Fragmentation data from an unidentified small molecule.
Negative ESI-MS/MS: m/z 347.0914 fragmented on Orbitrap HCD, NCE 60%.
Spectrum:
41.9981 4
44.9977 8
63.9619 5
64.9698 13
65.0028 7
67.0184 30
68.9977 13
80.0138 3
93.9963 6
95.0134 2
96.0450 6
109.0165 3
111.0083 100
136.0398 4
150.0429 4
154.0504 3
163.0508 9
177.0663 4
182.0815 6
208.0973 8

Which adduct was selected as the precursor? [M+HCOO]-. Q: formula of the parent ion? C13H19N2O7S-. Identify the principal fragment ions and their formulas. 68.9977 C3HO2-; 67.0184 C4H3O-; 64.9698 HO2S-. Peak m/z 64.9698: HO2S-. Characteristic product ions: 41.9981 = cyanate. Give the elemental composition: C12H18N2O5S. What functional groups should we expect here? amide, sulfonamide, morpholine, furan. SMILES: CCC1COCCN1C(=O)c1coc(S(=O)(=O)NC)c1.
